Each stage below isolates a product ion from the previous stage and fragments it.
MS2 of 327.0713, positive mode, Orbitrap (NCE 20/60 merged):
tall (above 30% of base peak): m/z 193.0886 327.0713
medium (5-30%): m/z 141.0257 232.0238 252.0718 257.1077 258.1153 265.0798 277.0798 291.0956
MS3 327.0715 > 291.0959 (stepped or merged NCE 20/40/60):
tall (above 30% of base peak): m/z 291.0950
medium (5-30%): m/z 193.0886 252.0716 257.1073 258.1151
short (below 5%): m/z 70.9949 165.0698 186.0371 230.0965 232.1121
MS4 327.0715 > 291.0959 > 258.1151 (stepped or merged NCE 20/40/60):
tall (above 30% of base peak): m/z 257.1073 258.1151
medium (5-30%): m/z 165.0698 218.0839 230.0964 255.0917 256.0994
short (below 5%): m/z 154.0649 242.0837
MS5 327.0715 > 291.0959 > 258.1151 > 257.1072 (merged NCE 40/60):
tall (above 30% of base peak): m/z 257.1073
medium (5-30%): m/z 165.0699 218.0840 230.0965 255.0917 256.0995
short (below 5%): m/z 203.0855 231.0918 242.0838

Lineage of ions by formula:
C18H16ClN2S+ -(ClH)-> C18H15N2S+ -(HS)-> C18H14N2+ -(H)-> C18H13N2+
{"adduct": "[M+H]+", "formula": "C18H15ClN2S", "smiles": "ClC1CSc2nc(-c3ccccc3)c(-c3ccccc3)n2C1"}
